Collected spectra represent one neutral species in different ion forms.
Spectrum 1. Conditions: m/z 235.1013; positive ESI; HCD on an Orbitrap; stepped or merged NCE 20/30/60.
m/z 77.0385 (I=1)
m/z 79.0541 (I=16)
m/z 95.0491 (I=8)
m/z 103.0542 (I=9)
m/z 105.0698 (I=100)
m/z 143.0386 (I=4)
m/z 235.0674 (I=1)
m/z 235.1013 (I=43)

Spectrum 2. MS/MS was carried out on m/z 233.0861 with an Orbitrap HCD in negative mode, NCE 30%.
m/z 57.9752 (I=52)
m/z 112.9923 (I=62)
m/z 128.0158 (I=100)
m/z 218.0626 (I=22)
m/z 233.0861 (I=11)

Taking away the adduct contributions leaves 234.0940 from 235.1013 as [M+H]+, 234.0934 from 233.0861 as [M-H]-.
FORMULA	C11H14N4S
FRAGMENTS	from the [M+H]+ precursor, 143.0386 C4H7N4S+; 105.0698 C8H9+; 103.0542 C8H7+; 79.0541 C6H7+
SMILES	CSc1n[nH]c(NCc2cccc(C)c2)n1
